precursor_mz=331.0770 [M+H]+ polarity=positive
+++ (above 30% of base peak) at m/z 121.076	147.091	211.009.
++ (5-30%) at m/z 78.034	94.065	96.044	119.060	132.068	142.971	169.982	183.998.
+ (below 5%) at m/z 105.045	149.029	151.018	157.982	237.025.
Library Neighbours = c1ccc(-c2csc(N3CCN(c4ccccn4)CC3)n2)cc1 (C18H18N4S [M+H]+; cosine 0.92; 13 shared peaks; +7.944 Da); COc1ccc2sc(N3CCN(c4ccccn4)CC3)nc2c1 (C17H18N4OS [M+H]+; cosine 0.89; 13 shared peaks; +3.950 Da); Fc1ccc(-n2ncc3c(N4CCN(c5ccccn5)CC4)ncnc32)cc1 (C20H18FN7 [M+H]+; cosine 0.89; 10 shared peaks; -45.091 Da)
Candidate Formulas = C13H21ClF2OS2 (+2.1 ppm), C9H14F3N4O4P (-2.3 ppm), C16H15ClN4S (-2.6 ppm), C12H18Cl2F2N2O2 (-4.9 ppm); 47 CHNOPSFCl formulas within 5 ppm
Formula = C16H15ClN4S
Smiles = Clc1cccc2sc(N3CCN(c4ccccn4)CC3)nc12
Instrument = Orbitrap ID-X
Collision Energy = NCE 60%
